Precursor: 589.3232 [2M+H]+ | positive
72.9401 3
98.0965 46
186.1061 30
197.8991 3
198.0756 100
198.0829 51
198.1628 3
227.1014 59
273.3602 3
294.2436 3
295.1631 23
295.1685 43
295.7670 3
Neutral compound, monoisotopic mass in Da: 294.1580
Anyone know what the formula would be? C15H22N2O4
Formula, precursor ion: C30H45N4O8+
Title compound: 1-(1-cyclopentyl-5-oxopyrrolidine-3-carbonyl)pyrrolidine-3-carboxylic acid
Elucidated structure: O=C(O)C1CCN(C(=O)C2CC(=O)N(C3CCCC3)C2)C1
Instrument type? Bruker timsTOF Pro 2
Energy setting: 60 eV
CCS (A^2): 226.4
